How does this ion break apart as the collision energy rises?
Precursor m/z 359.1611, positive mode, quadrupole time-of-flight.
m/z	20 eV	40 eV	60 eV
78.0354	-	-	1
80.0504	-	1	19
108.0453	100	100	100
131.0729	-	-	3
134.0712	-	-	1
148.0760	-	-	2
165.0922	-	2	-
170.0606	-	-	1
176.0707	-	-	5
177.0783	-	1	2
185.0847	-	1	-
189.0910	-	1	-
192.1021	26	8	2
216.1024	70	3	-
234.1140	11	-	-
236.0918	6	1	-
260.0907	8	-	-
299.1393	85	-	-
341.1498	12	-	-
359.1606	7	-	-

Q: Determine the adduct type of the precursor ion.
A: [M+H]+
Q: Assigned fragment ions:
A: 341.1498 C19H21N2O4+, 299.1393 C17H19N2O3+, 234.1140 C13H16NO3+, 216.1024 C13H14NO2+, 192.1021 C11H14NO2+, 108.0453 C6H6NO+, 80.0504 C5H6N+
Q: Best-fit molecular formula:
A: C19H22N2O5
Q: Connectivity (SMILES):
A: COc1cc2c(cc1OC)C(CC(=O)O)N(C(=O)c1cccn1C)CC2
Q: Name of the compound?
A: 2-[6,7-dimethoxy-2-(1-methyl-1H-pyrrole-2-carbonyl)-1,2,3,4-tetrahydroisoquinolin-1-yl]acetic acid
